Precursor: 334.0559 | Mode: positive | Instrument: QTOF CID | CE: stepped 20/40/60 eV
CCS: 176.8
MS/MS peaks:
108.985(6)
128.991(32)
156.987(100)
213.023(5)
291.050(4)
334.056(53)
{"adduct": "[M+H]+", "formula": "C16H10ClF2N3O", "smiles": "O=C(Nc1cnn(-c2ccccc2F)c1)c1cc(Cl)ccc1F"}
